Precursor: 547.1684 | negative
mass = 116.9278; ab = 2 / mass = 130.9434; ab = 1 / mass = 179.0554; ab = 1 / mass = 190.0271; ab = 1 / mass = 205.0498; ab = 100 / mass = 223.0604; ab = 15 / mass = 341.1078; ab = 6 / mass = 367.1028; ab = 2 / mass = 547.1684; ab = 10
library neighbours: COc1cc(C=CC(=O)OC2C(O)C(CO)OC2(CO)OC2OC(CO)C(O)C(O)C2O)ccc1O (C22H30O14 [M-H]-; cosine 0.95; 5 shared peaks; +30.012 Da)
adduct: [M-H]-
neutral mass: 548.1741
candidate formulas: C23H32O15 (+2.8 ppm), C25H30ClFN6O3S (-2.9 ppm), C29H29F4O4P (+3.1 ppm); 298 CHNOPSFCl formulas within 5 ppm
formula: C23H32O15
class: Phenylpropanoids and polyketides > Cinnamic acids and derivatives > Hydroxycinnamic acids and derivatives
groups: ester; phenol; alcohol; methoxy; glycoside; benzene ring
smiles: COc1cc(C=CC(=O)OC2C(O)C(CO)OC2(CO)OC2OC(CO)C(O)C(O)C2O)cc(OC)c1O
name: Sibiricose A6
main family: Polygalaceae
instrument: Orbitrap ID-X
collision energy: NCE 20%
